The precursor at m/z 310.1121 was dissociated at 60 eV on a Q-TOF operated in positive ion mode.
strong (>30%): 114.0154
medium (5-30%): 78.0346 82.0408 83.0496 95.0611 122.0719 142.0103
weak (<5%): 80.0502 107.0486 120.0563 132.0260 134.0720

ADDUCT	[M+H]+
FORMULA	C13H13F2N5O2
NAME	3,5-difluoro-N-{[(2S,3S)-2-(1H-1,2,4-triazol-5-yl)oxolan-3-yl]methyl}pyridine-2-carboxamide
SMILES	O=C(NCC1CCOC1c1ncn[nH]1)c1ncc(F)cc1F
